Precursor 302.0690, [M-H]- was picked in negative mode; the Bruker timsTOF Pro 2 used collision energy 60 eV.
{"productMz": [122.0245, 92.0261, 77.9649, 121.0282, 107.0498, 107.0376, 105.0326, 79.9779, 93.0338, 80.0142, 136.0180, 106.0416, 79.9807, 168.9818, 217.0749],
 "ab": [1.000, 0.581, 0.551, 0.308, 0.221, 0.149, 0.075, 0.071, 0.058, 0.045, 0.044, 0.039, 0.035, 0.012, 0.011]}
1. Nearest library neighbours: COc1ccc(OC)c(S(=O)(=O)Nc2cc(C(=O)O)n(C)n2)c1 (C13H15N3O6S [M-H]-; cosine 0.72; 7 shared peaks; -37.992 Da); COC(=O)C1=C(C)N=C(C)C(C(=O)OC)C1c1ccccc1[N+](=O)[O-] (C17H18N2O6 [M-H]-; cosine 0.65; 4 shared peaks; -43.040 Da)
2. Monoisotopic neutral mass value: 303.0777
3. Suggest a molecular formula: C12H17NO6S
4. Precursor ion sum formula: C12H16NO6S-
5. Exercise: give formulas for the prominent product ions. 121.0282 C7H5O2-; 107.0498 C7H7O-; 105.0326 C7H5O-; 92.0261 C6H4O-; 77.9649 NO2S-
6. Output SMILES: CCC(NS(=O)(=O)c1ccc(OC)cc1OC)C(=O)O
7. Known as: (2R)-2-(2,4-dimethoxybenzenesulfonamido)butanoic acid
